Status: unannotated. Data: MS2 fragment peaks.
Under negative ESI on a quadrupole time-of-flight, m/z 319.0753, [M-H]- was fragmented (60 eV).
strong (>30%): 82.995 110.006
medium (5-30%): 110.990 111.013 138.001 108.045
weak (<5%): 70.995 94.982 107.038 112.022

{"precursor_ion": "C15H15N2O4S-", "formula": "C15H16N2O4S", "groups": "ester; amide; pyridine; thiophene", "smiles": "CCOC(=O)c1sc(NC(=O)c2c[nH]c(C)cc2=O)cc1C"}
